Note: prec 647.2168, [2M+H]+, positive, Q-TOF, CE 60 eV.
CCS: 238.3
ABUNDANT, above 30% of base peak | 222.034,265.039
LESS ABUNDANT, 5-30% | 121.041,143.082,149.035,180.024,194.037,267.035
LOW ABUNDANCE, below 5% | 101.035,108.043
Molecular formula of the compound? C13H17N5O3S
Annotation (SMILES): CC(C)NC(=O)NC(=O)CSc1nnc(-c2ccco2)n1C
